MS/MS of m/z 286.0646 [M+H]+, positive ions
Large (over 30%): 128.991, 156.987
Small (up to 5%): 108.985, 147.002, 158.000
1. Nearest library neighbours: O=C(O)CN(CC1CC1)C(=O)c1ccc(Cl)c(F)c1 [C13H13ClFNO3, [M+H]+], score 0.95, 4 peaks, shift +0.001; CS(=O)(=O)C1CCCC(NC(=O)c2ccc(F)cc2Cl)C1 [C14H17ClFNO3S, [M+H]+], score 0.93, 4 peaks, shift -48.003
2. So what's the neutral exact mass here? 285.0568
3. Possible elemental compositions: C14H8F5N (-1.3 ppm), C13H13ClFNO3 (+1.8 ppm), C9H14F3N3S2 (-2.8 ppm), C11H10ClF2N5 (-6.9 ppm); 42 CHNOPSFCl formulas within 10 ppm
4. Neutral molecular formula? C13H13ClFNO3
5. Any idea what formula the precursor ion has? C13H14ClFNO3+
6. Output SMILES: O=C(O)CN(CC1CC1)C(=O)c1ccc(F)c(Cl)c1
7. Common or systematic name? 2-[1-(3-chloro-4-fluorophenyl)-N-(cyclopropylmethyl)formamido]acetic acid
8. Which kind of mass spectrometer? Bruker timsTOF Pro 2
9. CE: 40 eV
10. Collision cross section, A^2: 161.2
